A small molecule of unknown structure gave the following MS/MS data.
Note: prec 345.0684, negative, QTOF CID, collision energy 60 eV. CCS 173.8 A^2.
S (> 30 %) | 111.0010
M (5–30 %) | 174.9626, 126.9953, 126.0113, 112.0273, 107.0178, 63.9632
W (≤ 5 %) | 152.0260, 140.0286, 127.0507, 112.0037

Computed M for [M-H]-: 345.0684 + 1.0073 = 346.0757
Taking C14H19ClN2O4S from the 114 candidates at 10 ppm (+0.8 ppm error, RDBE 6).
Interpretation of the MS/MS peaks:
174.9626 C6H4ClO2S-, loss of C8H14N2O2
127.0507 C5H7N2O2-, loss of C9H11ClO2S
112.0273 C4H4N2O2-, loss of C10H14ClO2S
111.0010 C6H4Cl-, loss of C8H14N2O4S
107.0178 C3H7O2S-, loss of C11H11ClN2O2
63.9632 O2S-, loss of C14H18ClN2O2
Assign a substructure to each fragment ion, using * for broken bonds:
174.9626 *S(=O)(=O)c1ccc(Cl)cc1
127.0507 *C(=O)NC(C)C(=O)NC
111.0010 *c1ccc(Cl)cc1
107.0178 *C(C)(C)S(*)(=O)=O
Record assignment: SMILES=CNC(=O)C(C)NC(=O)C(C)(C)S(=O)(=O)c1ccc(Cl)cc1; formula=C14H19ClN2O4S
Heads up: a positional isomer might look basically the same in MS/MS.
